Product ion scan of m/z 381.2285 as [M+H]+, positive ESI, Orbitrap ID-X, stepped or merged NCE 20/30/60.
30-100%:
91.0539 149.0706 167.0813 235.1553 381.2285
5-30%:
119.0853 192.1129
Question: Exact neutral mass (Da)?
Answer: 380.2212
Question: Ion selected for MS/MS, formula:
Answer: C22H29N4O2+
Question: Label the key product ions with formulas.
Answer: 235.1553 C12H19N4O+; 192.1129 C10H14N3O+; 149.0706 C8H9N2O+; 119.0853 C9H11+; 91.0539 C7H7+
Question: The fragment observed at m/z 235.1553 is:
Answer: C12H19N4O+
Question: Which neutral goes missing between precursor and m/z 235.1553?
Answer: C10H10O
Question: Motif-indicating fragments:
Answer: 91.0539 = benzyl/tropylium
Question: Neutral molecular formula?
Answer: C22H28N4O2
Question: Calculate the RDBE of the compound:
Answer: 11
Question: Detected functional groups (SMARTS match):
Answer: amide, benzene ring, piperazine, pyrazole
Question: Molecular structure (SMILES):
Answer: c12cc(C(=O)N3CCN(C(=O)C(CC)c4ccccc4)CC3)nn1CCCC2
